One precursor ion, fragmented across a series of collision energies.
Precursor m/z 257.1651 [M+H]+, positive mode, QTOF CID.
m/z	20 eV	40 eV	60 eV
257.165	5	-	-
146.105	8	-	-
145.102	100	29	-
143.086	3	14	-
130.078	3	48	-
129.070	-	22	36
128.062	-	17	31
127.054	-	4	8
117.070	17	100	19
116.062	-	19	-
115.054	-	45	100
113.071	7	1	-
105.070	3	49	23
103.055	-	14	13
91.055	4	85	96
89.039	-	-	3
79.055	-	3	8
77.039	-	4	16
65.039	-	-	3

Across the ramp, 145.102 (C11H13+) is the base peak at the low end and 115.054 (C9H7+) at the high end.
{"formula": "C16H20N2O", "smiles": "Cc1cc(CNC2CC(C)(c3ccccc3)C2)on1", "name": "3-methyl-N-[(3-methyl-1,2-oxazol-5-yl)methyl]-3-phenylcyclobutan-1-amine"}
